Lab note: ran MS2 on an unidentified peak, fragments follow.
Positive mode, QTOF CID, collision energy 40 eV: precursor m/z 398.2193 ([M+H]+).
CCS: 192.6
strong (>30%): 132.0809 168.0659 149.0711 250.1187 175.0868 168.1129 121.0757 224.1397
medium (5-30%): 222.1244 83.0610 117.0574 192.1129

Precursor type [M+H]+; M(neutral) = 398.2193 - 1.0073 = 397.2120 Da.
Only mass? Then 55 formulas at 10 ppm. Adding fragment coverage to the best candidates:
C18H28FN5O4 -1.3 ppm, 100%
C21H27N5O3 +1.6 ppm, 100%
C19H32N3O4P -2.6 ppm, 100%
C20H32ClN3O3 -3.0 ppm, 100%
Tie-break: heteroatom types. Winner C21H27N5O3 (+1.6 ppm, RDBE 11); runner-up C18H28FN5O4 needs more element kinds.
Explaining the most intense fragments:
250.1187 C12H16N3O3+, loss of C9H12N2
224.1397 C11H18N3O2+, loss of C10H10N2O
222.1244 C11H16N3O2+, loss of C10H12N2O
175.0868 C10H11N2O+, loss of C11H17N3O2
168.1129 C8H14N3O+, loss of C13H14N2O2
168.0659 C8H10NO3+, loss of C13H18N4
149.0711 C8H9N2O+, loss of C13H19N3O2
132.0809 C9H10N+, loss of C12H18N4O3
121.0757 C7H9N2+, loss of C14H19N3O3
Fragment-to-structure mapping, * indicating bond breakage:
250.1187 *C(=O)C1CC(=O)N(CCOC)C1c1nccn1C
224.1397 *C1CC(=O)N(CCOC)C1c1nccn1C
222.1244 *C1CC(=O)N(CCOC)C1c1nccn1C
175.0868 *C(=O)NCC1(c2ccccn2)CC1
Best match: COCCN1C(=O)CC(C(=O)NCC2(c3ccccn3)CC2)C1c1nccn1C [C21H27N5O3]
